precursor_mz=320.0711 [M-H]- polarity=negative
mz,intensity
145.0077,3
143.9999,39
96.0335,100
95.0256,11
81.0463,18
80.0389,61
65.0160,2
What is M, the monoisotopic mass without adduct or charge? 321.0783
Give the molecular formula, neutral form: C14H15N3O4S
For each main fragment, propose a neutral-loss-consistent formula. 145.0077 C4H5N2O2S-, 143.9999 C4H4N2O2S-, 81.0463 C4H5N2-, 80.0389 C4H4N2-
What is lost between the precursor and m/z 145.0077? C10H9NO2
What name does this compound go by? 2-{1-[(2-methyl-1H-imidazol-5-yl)sulfonyl]-2,3-dihydro-1H-indol-3-yl}acetic acid
Tentative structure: Cc1ncc(S(=O)(=O)N2CC(CC(=O)O)c3ccccc32)[nH]1
Which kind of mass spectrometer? Bruker timsTOF Pro 2
CE: 40 eV
CCS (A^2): 163.8
